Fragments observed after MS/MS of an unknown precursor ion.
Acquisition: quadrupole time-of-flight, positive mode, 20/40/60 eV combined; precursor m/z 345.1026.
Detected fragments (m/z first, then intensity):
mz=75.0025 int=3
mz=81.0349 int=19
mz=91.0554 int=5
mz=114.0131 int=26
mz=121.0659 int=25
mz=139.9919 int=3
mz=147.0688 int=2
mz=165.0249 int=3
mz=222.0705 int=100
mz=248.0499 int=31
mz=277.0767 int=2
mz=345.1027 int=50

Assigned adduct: [M+H]+. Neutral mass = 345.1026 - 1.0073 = 344.0953 Da.
Entry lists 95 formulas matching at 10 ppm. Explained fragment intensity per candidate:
C13H17FN4O4S -0.4 ppm, 100%
C14H21N2O4PS -1.9 ppm, 100%
C10H15F3N4O6 +2.8 ppm, 100%
C16H16N4O3S +2.9 ppm, 100%
C14H13FN8S -4.3 ppm, 100%
Coverage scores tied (C16H16N4O3S, C10H15F3N4O6); formula set to C16H16N4O3S (+2.9 ppm, RDBE 11).
Which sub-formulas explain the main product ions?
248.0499 C11H10N3O2S+, loss of C5H7NO
222.0705 C10H12N3OS+, loss of C6H5NO2
121.0659 C8H9O+, loss of C8H8N4O2S
114.0131 C3H4N3S+, loss of C13H13NO3
81.0349 C5H5O+, loss of C11H12N4O2S
Likely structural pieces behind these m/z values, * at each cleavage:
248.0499 *C(=O)Nc1nnc(Cc2cccc(OC)c2)s1
222.0705 *Nc1nnc(Cc2cccc(OC)c2)s1
121.0659 *Cc1cccc(OC)c1
114.0131 *Cc1nnc(N*)s1
Name: 1-[(furan-2-yl)methyl]-3-{5-[(3-methoxyphenyl)methyl]-1,3,4-thiadiazol-2-yl}urea; Formula: C16H16N4O3S; SMILES: COc1cccc(Cc2nnc(NC(=O)NCc3ccco3)s2)c1
